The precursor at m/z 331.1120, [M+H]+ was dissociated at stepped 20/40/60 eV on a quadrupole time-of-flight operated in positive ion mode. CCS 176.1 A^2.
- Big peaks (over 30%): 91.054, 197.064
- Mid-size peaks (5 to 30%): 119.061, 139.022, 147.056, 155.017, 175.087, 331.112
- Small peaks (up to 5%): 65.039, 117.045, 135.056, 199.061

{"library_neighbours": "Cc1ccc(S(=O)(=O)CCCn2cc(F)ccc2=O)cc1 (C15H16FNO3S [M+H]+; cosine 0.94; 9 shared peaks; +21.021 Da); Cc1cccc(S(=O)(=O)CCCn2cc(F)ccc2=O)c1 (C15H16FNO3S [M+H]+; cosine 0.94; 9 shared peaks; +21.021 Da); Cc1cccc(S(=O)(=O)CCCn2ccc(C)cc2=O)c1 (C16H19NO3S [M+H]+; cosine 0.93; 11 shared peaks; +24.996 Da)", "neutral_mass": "330.1038", "candidate_formulas": "C8H20FN6O3PS (+2.4 ppm), C17H18N2O3S (+2.8 ppm), C14H22ClF3OS (+4.6 ppm); 74 CHNOPSFCl formulas within 10 ppm", "formula": "C17H18N2O3S", "fragments": "197.064 C10H13O2S+; 175.087 C10H11N2O+; 155.017 C7H7O2S+; 147.056 C8H7N2O+; 139.022 C7H7OS+; 119.061 C7H7N2+; 91.054 C7H7+", "smiles": "Cc1ccc(S(=O)(=O)CCCn2ccc(C)c(C#N)c2=O)cc1"}
